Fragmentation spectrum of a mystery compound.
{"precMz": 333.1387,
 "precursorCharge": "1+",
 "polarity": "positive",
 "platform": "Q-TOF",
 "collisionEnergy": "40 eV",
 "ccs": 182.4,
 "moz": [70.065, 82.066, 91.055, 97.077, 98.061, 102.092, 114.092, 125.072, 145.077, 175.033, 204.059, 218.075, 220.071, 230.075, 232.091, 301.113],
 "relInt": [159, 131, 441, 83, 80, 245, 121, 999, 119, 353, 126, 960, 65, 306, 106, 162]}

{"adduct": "[M+H]+", "neutral_mass": "332.1307", "precursor_ion": "C16H21N4O2S+", "fragments": "230.075 C12H12N3S+; 218.075 C11H12N3S+; 175.033 C9H7N2S+; 125.072 C6H9N2O+; 91.055 C7H7+", "diagnostic_ions": "91.055 = benzyl/tropylium", "formula": "C16H20N4O2S", "rdbe": "9", "groups": "lactam; methoxy; aniline nitrogen; benzene ring; piperazine", "smiles": "COCCN1CCN(c2nnc(Cc3ccccc3)s2)CC1=O"}
